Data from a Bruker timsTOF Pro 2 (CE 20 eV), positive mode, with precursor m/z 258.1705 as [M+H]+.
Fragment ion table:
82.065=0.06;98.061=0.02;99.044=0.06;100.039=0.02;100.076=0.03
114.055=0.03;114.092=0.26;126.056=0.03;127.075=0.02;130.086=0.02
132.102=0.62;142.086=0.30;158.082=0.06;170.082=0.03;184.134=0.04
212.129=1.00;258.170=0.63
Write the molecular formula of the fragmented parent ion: C13H24NO4+
Provide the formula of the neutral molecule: C13H23NO4
Q: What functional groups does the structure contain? amide; alcohol; methoxy; pyrrolidine
Structure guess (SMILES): CCOC1CC(C(=O)N2CC(OC)CC2CO)C1
